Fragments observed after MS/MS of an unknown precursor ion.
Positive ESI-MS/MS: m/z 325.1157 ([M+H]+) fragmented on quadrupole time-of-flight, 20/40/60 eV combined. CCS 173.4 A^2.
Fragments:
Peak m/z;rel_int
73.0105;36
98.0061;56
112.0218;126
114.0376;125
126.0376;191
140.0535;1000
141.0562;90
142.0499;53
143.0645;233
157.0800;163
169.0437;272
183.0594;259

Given [M+H]+, one obtains M = 325.1157 - 1.0073 = 324.1084 Da.
Elemental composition C14H20N4OS2 (+1.8 ppm, RDBE 7), picked from 61 formulas within 10 ppm.
With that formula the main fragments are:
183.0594 C8H11N2OS+, loss of C6H10N2S
169.0437 C7H9N2OS+, loss of C7H12N2S
143.0645 C6H11N2S+, loss of C8H10N2OS
140.0535 C7H10NS+, loss of C7H11N3OS
126.0376 C6H8NS+, loss of C8H13N3OS
Annotated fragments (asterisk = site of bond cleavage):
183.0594 *C(=O)NC(CC)c1nc(C)cs1
169.0437 *C(=O)NCC(C)c1nccs1
143.0645 *NCC(C)c1nccs1
140.0535 *C(CC)c1nc(C)cs1
Structure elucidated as CCC(NC(=O)NCC(C)c1nccs1)c1nc(C)cs1; its formula is C14H20N4OS2.
